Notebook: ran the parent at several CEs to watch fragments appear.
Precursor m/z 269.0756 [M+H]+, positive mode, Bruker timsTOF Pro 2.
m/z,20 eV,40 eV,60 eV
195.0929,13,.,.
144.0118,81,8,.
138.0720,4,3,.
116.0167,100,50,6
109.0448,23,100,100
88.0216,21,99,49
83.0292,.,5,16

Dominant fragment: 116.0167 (C4H6NOS+) at low energy, 109.0448 (C7H6F+) at high energy.
Write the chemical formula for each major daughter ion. 195.0929 C10H12FN2O+, 144.0118 C5H6NO2S+, 116.0167 C4H6NOS+, 109.0448 C7H6F+, 88.0216 C3H6NS+. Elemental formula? C12H13FN2O2S. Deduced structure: O=C(CN1CSCC1=O)NCc1cccc(F)c1.
